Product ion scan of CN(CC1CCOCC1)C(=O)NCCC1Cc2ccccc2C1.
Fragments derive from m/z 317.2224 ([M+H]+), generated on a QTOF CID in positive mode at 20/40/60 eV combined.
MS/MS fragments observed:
m/z 69.0705 (I=54) = C5H9+
m/z 81.0703 (I=102) = C6H9+
m/z 99.0808 (I=847) = C6H11O+
m/z 117.0702 (I=50) = C9H9+
m/z 130.1230 (I=1000) = C7H16NO+
m/z 145.1014 (I=70) = C11H13+
m/z 156.1022 (I=181) = C8H14NO2+
m/z 317.2224 (I=414) = C19H29N2O2+
CCS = 259.9
